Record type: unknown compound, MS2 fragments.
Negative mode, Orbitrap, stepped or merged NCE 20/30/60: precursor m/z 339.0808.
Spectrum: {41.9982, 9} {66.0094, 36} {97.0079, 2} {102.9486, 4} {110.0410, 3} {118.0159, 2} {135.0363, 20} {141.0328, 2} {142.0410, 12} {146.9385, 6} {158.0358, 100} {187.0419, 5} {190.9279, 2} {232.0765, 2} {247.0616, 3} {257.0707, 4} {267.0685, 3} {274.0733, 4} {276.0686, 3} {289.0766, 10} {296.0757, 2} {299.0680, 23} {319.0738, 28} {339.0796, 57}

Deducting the [M-H]- adduct from the precursor gives 339.0808 + 1.0073 = 340.0881 Da.
Exam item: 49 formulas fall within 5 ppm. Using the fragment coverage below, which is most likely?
C10H17F5N2O3S +0.2 ppm, 73%
C16H10F2N6O -1.0 ppm, 88%
C8H12ClF3N10 -1.8 ppm, 78%
C12H17N6O2PS +2.8 ppm, 76%
C18H14ClFN4 -3.0 ppm, 76%
C16H10F2N6O was retained as the molecular formula: -1.0 ppm, RDBE 14, best fragment agreement.
Diagnostic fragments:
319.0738 C16H8FN6O-, loss of hydrogen fluoride (FH)
299.0680 C16H7N6O-, loss of F2H2
All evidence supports C16H10F2N6O with the connectivity n1onc2nc(Nc3ccccc3F)c(Nc3ccccc3F)nc12.
